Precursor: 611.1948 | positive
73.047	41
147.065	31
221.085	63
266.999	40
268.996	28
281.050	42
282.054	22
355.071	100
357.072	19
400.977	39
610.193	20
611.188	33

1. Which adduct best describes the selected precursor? [2M+Na]+
2. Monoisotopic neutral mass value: 294.1038
3. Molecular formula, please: C14H18N2O3S
4. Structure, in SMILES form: COCCS(=O)Cc1noc(Cc2ccccc2C)n1
5. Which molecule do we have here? 3-[(2-methoxyethanesulfinyl)methyl]-5-[(2-methylphenyl)methyl]-1,2,4-oxadiazole
6. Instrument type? Bruker timsTOF Pro 2
7. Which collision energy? stepped 20/40/60 eV
8. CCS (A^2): 230.6
